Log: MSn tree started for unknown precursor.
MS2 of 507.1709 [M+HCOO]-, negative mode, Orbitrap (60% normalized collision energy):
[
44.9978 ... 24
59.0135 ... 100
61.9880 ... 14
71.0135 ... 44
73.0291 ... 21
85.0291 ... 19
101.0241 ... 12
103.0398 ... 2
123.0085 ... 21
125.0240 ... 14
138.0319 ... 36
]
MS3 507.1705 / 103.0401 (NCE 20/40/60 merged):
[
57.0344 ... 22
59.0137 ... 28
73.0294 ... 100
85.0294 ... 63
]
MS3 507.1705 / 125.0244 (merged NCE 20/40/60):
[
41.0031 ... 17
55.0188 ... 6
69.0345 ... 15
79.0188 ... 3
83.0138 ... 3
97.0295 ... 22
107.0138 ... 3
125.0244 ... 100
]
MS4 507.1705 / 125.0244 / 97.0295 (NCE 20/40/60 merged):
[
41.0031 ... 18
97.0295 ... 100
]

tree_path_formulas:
C21H31O14-, minus C17H24O11 gives C4H7O3-
C21H31O14-, minus C15H26O11 gives C6H5O3-, minus CO gives C5H5O2-
FORMULA	C20H30O12
CLASS	Carbohydrates and carbohydrate conjugates
SMILES	COc1ccc(OC2OC(COC3OC(C)C(O)C(O)C3O)C(O)C(O)C2O)cc1OC
